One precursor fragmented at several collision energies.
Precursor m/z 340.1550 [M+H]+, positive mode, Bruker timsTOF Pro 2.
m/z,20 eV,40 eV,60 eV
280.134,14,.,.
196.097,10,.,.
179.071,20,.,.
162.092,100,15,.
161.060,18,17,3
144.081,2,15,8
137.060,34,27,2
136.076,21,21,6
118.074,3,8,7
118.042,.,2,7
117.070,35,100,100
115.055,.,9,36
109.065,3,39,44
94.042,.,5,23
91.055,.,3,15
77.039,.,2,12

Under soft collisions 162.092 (C10H12NO+) leads; under hard collisions 117.070 (C9H9+) leads.
FRAGMENTS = 280.134 C18H18NO2+; 196.097 C10H14NO3+; 179.071 C10H11O3+; 162.092 C10H12NO+; 161.060 C10H9O2+; 144.081 C10H10N+; 137.060 C8H9O2+; 136.076 C8H10NO+
FORMULA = C20H21NO4
SMILES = COc1cccc(C(CC(=O)O)NC(=O)C2CCc3ccccc32)c1
